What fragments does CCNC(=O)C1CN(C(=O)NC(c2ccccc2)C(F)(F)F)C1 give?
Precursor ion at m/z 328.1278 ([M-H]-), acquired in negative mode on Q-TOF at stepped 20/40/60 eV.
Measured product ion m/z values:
98.062 (42, C5H8NO-), 127.088 (100, C6H11N2O-), 176.040 (2), 180.026 (8), 189.046 (5), 239.070 (5), 268.108 (6, C15H14N3O2-), 308.122 (21, C15H16F2N3O2-)
CCS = 172.9
